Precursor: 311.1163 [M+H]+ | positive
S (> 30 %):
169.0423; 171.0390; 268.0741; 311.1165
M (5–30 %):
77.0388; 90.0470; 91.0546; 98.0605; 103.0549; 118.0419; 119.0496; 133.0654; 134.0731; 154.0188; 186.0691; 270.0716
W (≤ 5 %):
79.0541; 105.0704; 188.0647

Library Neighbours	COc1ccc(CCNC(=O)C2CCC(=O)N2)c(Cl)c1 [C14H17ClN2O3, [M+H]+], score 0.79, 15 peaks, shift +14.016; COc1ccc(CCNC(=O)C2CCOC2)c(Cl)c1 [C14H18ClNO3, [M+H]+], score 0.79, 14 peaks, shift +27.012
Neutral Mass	310.1084
Formula	C15H19ClN2O3
Fragments	268.0741 C13H15ClNO3+, 169.0423 C9H10ClO+, 103.0549 C8H7+
Diagnostic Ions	91.0546 = benzyl/tropylium; 77.0388 = phenyl
Smiles	COc1ccc(CCNC(=O)C2CC(=O)N(C)C2)c(Cl)c1
Instrument	Bruker timsTOF Pro 2
Collision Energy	20/40/60 eV combined
Ccs	160.9
